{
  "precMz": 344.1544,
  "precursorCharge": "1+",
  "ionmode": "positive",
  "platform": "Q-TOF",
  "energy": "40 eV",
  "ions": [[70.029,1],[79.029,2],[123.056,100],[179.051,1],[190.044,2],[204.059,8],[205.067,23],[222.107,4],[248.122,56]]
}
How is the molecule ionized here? [M+H]+
Provide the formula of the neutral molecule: C17H21N5OS
What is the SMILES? Cc1nc(NCCn2cnccc2=O)c2c(CC(C)C)csc2n1
So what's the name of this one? 3-(2-{[2-methyl-5-(2-methylpropyl)thieno[2,3-d]pyrimidin-4-yl]amino}ethyl)-3,4-dihydropyrimidin-4-one
